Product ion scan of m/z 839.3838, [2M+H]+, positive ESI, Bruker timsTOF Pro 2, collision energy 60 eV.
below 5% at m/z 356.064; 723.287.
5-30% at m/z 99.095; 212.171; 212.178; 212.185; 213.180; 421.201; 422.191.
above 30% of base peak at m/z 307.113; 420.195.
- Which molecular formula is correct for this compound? C21H29N3O4S
- Annotate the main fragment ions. 420.195 C21H30N3O4S+
- Notes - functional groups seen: amide, tertiary amine, thioether, benzene ring, piperidine, piperazine
- Assigned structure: O=C(CSc1ccc2c(c1)OCCO2)N1CCN(CC(=O)N2CCCCC2)CC1
